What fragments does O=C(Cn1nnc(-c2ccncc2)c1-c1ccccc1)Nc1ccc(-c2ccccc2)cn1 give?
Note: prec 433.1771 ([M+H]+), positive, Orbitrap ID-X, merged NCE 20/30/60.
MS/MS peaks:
Mz <- c(104.0496, 154.0654, 170.0841, 171.0919, 172.0761, 180.0811, 183.0921, 194.0843, 197.0712, 207.0921, 211.0868, 212.0946, 226.0978, 235.0869, 283.1234, 433.1766)
y <- c(8, 16, 29, 10, 11, 48, 63, 7, 8, 12, 100, 11, 5, 13, 8, 17)
